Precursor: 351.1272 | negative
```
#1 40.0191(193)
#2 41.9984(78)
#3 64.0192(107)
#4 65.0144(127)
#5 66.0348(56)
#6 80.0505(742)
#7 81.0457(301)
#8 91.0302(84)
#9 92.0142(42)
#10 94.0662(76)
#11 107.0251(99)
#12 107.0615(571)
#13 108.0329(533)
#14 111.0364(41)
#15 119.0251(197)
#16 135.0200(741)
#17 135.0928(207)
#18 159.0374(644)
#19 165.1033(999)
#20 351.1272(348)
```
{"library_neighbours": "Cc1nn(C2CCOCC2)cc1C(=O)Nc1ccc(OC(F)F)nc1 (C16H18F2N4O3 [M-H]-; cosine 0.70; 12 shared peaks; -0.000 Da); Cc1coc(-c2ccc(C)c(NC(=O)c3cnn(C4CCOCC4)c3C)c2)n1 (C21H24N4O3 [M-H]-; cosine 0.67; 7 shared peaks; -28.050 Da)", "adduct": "[M-H]-", "neutral_mass": "352.1347", "formula": "C16H18F2N4O3", "rdbe": "9", "smiles": "Cc1c(C(=O)Nc2ccc(OC(F)F)nc2)cnn1C1CCOCC1", "instrument": "Orbitrap ID-X, MSn scans merged into one pseudo-MS2", "collision_energy": "stepped or merged NCE 20/40/45/60"}
